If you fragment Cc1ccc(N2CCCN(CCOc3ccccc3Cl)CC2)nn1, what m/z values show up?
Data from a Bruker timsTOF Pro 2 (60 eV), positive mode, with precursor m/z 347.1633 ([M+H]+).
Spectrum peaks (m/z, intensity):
176.118:9 150.103:34 148.087:21 136.088:10 134.072:9 122.072:100 121.077:6 120.056:7 110.072:8 109.077:4 107.061:4 95.061:20 94.053:7 93.045:15 91.055:3 82.066:5
